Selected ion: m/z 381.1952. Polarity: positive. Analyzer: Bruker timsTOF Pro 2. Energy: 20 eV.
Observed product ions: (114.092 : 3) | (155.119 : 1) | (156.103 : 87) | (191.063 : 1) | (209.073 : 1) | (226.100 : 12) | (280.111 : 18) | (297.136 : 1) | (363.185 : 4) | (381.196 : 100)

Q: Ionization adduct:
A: [M+H]+
Q: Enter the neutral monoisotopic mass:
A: 380.1867
Q: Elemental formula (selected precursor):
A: C20H30ClN2O3+
Q: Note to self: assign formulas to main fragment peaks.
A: 363.185 C20H28ClN2O2+, 280.111 C15H19ClNO2+, 226.100 C12H17ClNO+, 156.103 C8H14NO2+
Q: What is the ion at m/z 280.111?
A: C15H19ClNO2+
Q: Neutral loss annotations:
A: H2O (water) to 363.185
Q: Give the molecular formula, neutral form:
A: C20H29ClN2O3
Q: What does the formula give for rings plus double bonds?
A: 7
Q: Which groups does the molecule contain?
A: amide, benzene ring, aryl chloride
Q: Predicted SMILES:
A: CC(C)(C)C(=O)NCCC(=O)NCC1(c2ccc(Cl)cc2)CCOCC1
